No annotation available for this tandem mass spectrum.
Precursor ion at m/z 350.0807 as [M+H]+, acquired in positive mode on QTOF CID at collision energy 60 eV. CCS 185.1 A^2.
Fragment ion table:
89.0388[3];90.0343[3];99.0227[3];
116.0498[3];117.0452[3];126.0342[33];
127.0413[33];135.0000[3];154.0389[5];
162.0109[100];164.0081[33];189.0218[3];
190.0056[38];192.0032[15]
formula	C18H12ClN5O
smiles	n1c[nH]c(-c2ccc(NC(=O)c3ccc(Cl)c4cccnc34)cc2)n1
